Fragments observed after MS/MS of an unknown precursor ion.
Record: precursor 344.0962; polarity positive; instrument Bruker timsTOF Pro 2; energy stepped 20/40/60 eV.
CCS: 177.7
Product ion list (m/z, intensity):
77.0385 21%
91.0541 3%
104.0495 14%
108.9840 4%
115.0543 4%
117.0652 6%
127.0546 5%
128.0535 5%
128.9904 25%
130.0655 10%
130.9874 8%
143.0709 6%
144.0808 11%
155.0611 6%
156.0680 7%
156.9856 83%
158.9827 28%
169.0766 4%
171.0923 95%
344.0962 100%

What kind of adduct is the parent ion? [M+H]+. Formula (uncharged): C18H15ClFN3O. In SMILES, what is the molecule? O=C(NCCc1cnn(-c2ccccc2)c1)c1cc(Cl)ccc1F.
